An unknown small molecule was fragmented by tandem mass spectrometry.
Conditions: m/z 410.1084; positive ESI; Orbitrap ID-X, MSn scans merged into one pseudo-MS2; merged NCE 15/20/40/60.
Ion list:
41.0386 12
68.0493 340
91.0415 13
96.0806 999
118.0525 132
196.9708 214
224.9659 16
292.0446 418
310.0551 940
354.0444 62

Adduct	[M+H]+
Neutral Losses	C4H8 (butene) to 354.0444; C5H8O2 (a Boc group, as isobutene + CO2) to 310.0551
Formula	C18H24BrN3O3
Smiles	CC(C)(C)OC(=O)N1C2CCC(C2)C1C(=O)Nc1ccc(Br)cc1N
